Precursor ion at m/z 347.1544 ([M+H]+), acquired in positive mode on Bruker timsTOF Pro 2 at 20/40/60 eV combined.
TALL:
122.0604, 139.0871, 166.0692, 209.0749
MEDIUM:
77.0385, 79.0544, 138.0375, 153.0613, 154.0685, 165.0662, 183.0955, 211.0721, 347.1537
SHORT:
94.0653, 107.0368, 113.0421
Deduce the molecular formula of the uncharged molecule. C17H22N4O2S. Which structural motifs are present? methoxy, urea, pyridine, thiazole. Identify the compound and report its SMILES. COc1cccc(CNC(=O)NCCc2nc3c(s2)CCCC3)n1. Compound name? 1-[(6-methoxypyridin-2-yl)methyl]-3-[2-(4,5,6,7-tetrahydro-1,3-benzothiazol-2-yl)ethyl]urea.
